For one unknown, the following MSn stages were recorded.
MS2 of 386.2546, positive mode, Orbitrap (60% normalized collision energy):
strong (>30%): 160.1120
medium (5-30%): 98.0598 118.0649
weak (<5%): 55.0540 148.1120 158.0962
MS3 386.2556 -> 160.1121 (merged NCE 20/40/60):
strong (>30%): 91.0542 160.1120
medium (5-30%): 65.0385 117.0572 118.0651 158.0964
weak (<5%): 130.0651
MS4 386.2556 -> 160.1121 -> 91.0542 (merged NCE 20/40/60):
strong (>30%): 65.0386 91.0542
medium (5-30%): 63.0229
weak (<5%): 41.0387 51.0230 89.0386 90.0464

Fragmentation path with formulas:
C21H32N5O2+ -(C10H18N4O2)-> C11H14N+ -(C4H7N)-> C7H7+
Adduct	[M+H]+
Formula	C21H31N5O2
Smiles	O=C(NCc1ccccc1N1CCCC1)N1CCN(C(=O)N2CCCC2)CC1
